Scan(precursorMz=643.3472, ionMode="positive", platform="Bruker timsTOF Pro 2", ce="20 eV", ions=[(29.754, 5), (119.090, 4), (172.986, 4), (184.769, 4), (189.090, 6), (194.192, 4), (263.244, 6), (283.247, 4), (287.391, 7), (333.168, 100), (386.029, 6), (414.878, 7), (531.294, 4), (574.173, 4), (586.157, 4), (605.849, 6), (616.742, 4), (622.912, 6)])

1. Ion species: [2M+Na]+
2. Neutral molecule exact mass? 310.1794
3. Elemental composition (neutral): C18H22N4O
4. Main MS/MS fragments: 333.168 C18H22N4NaO+
